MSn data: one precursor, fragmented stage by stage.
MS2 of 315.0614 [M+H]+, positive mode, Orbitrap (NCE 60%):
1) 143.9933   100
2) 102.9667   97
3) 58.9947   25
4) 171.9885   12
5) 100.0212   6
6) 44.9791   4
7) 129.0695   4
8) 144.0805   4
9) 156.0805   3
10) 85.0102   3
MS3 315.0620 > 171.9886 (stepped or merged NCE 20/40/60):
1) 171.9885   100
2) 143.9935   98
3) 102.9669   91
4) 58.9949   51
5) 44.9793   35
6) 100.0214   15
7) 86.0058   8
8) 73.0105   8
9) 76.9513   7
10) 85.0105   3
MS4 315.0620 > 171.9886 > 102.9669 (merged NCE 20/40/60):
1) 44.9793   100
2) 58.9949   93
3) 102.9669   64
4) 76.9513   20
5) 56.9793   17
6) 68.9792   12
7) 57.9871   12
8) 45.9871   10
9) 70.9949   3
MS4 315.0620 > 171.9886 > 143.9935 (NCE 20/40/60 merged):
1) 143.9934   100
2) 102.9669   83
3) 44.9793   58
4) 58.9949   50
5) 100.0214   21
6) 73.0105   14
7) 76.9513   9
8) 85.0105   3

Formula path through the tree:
C16H15N2OS2+ -(C10H9N)-> C6H6NOS2+ -(CO)-> C5H6NS2+
1. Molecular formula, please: C16H14N2OS2
2. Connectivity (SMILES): Cc1csc(SCC(=O)Nc2ccc3ccccc3c2)n1
